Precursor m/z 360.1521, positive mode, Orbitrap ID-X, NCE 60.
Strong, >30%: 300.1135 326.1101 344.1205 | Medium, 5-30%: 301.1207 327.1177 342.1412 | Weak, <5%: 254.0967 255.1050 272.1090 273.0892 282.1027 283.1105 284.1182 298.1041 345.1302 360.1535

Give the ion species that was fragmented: [M+H]+. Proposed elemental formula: C20H18BN3O3. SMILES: COc1c(B(O)O)cccc1-c1nc2ccc3[nH]ncc3c2c2c1CCC2.
